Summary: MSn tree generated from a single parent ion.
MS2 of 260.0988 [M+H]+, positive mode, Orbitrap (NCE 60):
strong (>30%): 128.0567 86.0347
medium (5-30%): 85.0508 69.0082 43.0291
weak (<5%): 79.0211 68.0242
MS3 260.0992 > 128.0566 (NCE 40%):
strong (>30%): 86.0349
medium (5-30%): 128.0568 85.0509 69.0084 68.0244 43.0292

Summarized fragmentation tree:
C8H14N5O5+ -(C5H8O4)-> C3H6N5O+
Formula: C8H13N5O5
Smiles: C1(O)C(O)C(CO)OC1n1c(N)nc(N)nc1=O
Name: 6-Amino-5-azacytidine
